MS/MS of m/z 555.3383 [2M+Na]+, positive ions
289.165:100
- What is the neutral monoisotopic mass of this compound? 266.1743
- Neutral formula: C13H22N4O2
- Any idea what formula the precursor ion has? C26H44N8NaO4+
- Instrument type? Bruker timsTOF Pro 2
- Energy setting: 20 eV
- Collision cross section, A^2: 231.6
